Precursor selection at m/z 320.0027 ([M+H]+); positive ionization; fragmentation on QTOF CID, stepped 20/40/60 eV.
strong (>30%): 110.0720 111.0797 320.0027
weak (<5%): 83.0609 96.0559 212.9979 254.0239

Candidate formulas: C11H11Cl2N3O2S (+1.6 ppm), C13H9Cl2F2NO2 (-7.6 ppm), C9H10Cl2F3N3S (+9.3 ppm); 71 CHNOPSFCl formulas within 10 ppm
Molecular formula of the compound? C11H11Cl2N3O2S
Report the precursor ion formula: C11H12Cl2N3O2S+
Which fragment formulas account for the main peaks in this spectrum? 110.0720 C5H8N3+
Structural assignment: Cc1cc(NS(=O)(=O)c2cccc(Cl)c2Cl)nn1C
